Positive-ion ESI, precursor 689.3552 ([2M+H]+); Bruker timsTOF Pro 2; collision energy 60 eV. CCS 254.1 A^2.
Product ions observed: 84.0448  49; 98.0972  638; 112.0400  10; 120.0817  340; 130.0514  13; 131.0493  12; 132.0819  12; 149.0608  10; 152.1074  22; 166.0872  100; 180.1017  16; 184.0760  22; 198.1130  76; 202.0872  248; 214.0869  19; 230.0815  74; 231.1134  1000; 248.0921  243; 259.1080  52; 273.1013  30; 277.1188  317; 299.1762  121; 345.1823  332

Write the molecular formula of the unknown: C19H24N2O4. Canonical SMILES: O=C(NC(Cc1ccccc1)C(=O)O)C1CC(=O)N(C2CCCC2)C1. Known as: 2-[(1-cyclopentyl-5-oxopyrrolidin-3-yl)formamido]-3-phenylpropanoic acid.
